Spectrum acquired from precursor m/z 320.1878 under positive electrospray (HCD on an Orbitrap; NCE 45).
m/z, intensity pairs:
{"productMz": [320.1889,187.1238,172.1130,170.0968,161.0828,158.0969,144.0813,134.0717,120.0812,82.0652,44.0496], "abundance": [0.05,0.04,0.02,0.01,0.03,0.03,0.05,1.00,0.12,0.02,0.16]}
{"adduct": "[M+H]+", "formula": "C19H21N5", "smiles": "Cc1cc(N2CCN(c3nccc4ccccc34)CC2)nc(C)n1"}
